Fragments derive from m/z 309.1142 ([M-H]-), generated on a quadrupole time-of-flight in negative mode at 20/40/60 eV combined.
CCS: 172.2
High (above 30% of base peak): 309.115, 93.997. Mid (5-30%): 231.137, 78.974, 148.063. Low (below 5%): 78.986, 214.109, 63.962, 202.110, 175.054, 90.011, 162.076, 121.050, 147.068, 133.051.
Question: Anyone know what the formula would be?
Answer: C12H18N6O2S
Question: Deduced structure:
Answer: Cn1ncc2c(N3CCCC(NS(C)(=O)=O)C3)ncnc21
Question: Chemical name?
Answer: N-(1-{1-methyl-1H-pyrazolo[3,4-d]pyrimidin-4-yl}piperidin-3-yl)methanesulfonamide
